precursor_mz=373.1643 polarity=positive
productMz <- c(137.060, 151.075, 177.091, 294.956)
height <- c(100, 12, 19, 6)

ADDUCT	[M+H]+
NEUTRAL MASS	372.1573
CANDIDATE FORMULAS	C21H24O6 (-0.7 ppm), C15H25N4O5P (+2.1 ppm), C15H33O4PS2 (+3.3 ppm); 42 CHNOPSFCl formulas within 5 ppm
FORMULA	C21H24O6
FRAGMENTS	177.091 C11H13O2+; 151.075 C9H11O2+; 137.060 C8H9O2+
RDBE	10
CLASS	Furanoid lignans / Tetrahydrofuran lignans
NAME	Arctigenin
SMILES	C1OC(=O)C(Cc2ccc(O)c(OC)c2)C1Cc1ccc(OC)c(OC)c1
MAIN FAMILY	Asteraceae
INSTRUMENT	Orbitrap ID-X
COLLISION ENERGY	30% (normalized)
